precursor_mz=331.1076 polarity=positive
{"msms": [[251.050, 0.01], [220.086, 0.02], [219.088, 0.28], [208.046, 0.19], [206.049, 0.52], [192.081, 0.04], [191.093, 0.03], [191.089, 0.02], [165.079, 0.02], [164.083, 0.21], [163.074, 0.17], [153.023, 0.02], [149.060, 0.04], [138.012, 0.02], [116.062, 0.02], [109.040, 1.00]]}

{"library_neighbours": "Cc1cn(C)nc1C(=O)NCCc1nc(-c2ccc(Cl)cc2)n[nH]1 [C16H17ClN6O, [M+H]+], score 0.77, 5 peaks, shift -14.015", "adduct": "[M+H]+", "candidate_formulas": "C12H15F5N2O3 (+0.1 ppm), C15H15ClN6O (+2.2 ppm), C14H16F2N2O5 (-7.3 ppm), C11H21F2N2O3PS (+7.5 ppm); 78 CHNOPSFCl formulas within 10 ppm", "formula": "C15H15ClN6O", "precursor_ion": "C15H16ClN6O+", "fragments": "206.049 C10H9ClN3+, 109.040 C5H5N2O+", "smiles": "Cn1nccc1C(=O)NCCc1nc(-c2ccc(Cl)cc2)n[nH]1", "instrument": "Bruker timsTOF Pro 2", "collision_energy": "40 eV", "ccs": "179.2"}
